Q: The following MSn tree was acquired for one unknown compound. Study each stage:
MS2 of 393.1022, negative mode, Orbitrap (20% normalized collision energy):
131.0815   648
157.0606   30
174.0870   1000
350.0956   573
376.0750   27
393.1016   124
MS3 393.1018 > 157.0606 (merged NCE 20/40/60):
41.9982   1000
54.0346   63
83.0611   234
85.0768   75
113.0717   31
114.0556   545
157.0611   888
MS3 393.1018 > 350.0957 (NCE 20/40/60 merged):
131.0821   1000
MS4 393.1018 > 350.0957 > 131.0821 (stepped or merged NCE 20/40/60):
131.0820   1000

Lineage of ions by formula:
C17H18FN4O4S- -(C11H9FN2OS)-> C6H9N2O3-
C17H18FN4O4S- -(CHNO)-> C16H17FN3O3S- -(C11H6FNOS)-> C5H11N2O2-
Question: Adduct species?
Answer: [M-H]-
Question: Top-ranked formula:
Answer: C17H19FN4O4S
Question: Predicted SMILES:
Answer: NC(=O)NCCCC(NC(=O)Cc1csc(-c2ccccc2F)n1)C(=O)O
